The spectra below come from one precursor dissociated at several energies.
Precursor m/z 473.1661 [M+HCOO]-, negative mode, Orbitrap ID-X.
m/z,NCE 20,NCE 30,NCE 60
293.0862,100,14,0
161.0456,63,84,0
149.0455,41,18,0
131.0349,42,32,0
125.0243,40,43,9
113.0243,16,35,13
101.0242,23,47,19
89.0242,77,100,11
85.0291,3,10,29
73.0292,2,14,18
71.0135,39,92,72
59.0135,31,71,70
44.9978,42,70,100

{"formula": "C20H28O10", "np_class": "Shikimates and Phenylpropanoids / Phenylpropanoids (C6-C3)", "name": "Rosarin", "smiles": "OCC1OC(OCC2OC(OCC=Cc3ccccc3)C(O)C(O)C2O)C(O)C1O", "main_genus": "Rhodiola"}
